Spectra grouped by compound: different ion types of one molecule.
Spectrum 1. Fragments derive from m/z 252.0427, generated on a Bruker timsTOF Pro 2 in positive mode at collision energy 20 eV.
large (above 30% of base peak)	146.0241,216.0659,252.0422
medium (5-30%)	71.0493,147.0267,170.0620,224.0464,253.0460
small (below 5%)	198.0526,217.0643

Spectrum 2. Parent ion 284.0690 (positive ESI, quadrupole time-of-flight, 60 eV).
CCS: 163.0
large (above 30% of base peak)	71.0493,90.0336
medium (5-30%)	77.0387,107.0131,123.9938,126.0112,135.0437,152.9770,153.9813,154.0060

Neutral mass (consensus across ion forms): 283.0616 from 252.0427 as [M+H-CH3OH]+, 283.0617 from 284.0690 as [M+H]+
Which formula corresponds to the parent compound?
C13H14ClNO4
Which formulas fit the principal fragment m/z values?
from the [M+H]+ precursor, 154.0060 C7H5ClNO+; 153.9813 C7H3ClO2+; 126.0112 C6H5ClN+; 90.0336 C6H4N+; 71.0493 C4H7O+
Structure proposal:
COC(=O)c1ccc(Cl)c(NC(=O)C2CCCO2)c1
